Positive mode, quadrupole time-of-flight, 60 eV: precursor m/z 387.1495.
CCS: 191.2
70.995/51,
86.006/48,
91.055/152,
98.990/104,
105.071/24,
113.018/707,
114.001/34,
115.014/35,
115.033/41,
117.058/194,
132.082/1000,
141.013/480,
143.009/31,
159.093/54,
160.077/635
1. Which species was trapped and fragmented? [M+H]+
2. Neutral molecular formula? C19H22N4O3S
3. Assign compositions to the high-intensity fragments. 160.077 C10H10NO+, 141.013 C5H5N2OS+, 132.082 C9H10N+, 117.058 C8H7N+, 113.018 C4H5N2S+
4. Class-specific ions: 91.055 = benzyl/tropylium
5. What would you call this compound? 2-methyl-N-[4-({[2-(2-oxo-2,3-dihydro-1H-indol-1-yl)ethyl]carbamoyl}methyl)-1,3-thiazol-2-yl]propanamide
6. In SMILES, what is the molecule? CC(C)C(=O)Nc1nc(CC(=O)NCCN2C(=O)Cc3ccccc32)cs1
